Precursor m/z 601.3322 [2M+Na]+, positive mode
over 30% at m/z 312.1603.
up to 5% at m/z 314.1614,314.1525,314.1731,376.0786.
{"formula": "C14H27NO3S", "fragments": "312.1603 C14H27NNaO3S+", "rdbe": "2", "instrument": "Bruker timsTOF Pro 2", "collision_energy": "20/40/60 eV combined", "ccs": "255.3"}
